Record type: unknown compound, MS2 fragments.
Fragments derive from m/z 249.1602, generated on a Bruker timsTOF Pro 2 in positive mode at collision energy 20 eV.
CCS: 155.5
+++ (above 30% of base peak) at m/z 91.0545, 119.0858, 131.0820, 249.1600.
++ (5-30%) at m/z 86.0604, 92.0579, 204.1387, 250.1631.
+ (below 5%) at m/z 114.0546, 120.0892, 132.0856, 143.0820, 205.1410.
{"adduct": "[M+H]+", "formula": "C14H20N2O2", "smiles": "CC(CN1CCOC(C(N)=O)C1)c1ccccc1"}
